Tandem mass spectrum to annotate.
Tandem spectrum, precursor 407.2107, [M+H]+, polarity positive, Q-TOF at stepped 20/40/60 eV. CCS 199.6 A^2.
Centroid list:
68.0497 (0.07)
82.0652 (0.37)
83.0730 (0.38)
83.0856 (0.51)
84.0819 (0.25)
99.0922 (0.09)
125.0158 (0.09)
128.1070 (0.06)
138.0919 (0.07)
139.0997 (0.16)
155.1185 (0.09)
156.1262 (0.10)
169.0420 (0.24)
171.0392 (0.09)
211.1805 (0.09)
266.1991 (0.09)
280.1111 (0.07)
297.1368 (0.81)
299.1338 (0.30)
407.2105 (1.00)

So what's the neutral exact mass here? 406.2023. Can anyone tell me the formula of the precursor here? C22H32ClN2O3+. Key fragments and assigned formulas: 297.1368 C15H22ClN2O2+; 84.0819 C5H10N+; 83.0856 C6H11+; 83.0730 C5H9N+; 82.0652 C5H8N+. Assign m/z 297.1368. C15H22ClN2O2+. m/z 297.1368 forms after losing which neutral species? C7H10O. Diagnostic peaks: 125.0158 = chlorobenzyl, 84.0819 = tetrahydropyridinium (piperidine type). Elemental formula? C22H31ClN2O3. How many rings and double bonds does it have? 8. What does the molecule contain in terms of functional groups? amide, benzene ring, piperidine, aryl chloride. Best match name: N-{1-[2-(4-chloro-2-methylphenoxy)propanoyl]piperidin-4-yl}cyclohexanecarboxamide. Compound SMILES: C1CCCC(C(=O)NC2CCN(C(=O)C(C)Oc3ccc(Cl)cc3C)CC2)C1.
